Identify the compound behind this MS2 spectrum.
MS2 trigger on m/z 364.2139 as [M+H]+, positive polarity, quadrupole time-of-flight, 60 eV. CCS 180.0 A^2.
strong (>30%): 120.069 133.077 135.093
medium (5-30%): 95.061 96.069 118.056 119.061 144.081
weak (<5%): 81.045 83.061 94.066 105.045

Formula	C21H25N5O
Smiles	Cn1ccnc1C(NC(=O)N1CCCn2c(cc3ccccc32)C1)C1CC1
